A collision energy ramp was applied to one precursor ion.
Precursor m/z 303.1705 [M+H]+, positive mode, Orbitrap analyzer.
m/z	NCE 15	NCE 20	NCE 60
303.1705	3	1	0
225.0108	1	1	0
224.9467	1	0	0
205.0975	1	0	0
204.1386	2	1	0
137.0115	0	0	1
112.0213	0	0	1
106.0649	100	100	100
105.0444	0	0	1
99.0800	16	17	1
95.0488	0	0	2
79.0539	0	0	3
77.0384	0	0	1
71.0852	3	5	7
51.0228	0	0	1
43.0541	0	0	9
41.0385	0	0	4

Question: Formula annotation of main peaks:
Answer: 106.0649 C7H8N+, 99.0800 C6H11O+
Question: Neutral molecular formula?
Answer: C17H22N2O3
Question: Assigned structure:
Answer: CCCCCC(=O)N(CN1C(=O)CCC1=O)c1ccccc1
